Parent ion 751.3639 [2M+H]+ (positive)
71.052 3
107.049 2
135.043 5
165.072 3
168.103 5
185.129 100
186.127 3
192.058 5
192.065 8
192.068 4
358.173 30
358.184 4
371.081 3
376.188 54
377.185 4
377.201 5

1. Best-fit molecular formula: C19H25N3O5
2. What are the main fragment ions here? 376.188 C19H26N3O5+; 192.065 C10H10NO3+; 185.129 C9H17N2O2+; 168.103 C9H14NO2+; 135.043 C8H7O2+
3. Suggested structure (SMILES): C1(C2CCCO2)NC(=O)CCC1NC(=O)CNC(=O)c1cccc(OC)c1
4. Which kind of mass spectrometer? Bruker timsTOF Pro 2
5. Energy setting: 40 eV
6. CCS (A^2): 265.0
